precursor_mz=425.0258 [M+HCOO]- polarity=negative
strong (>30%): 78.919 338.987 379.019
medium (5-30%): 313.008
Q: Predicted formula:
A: C18H13BrN4O
Q: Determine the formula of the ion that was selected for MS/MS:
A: C19H14BrN4O3-
Q: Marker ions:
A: 78.919 = bromide
Q: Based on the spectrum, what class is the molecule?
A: Benzodiazines
Q: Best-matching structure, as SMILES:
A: c12cc(NC(=O)C#CC)ccc1ncnc2Nc1cccc(Br)c1
Q: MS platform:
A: Orbitrap ID-X, MSn scans merged into one pseudo-MS2
Q: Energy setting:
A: merged NCE 20/30/40/60
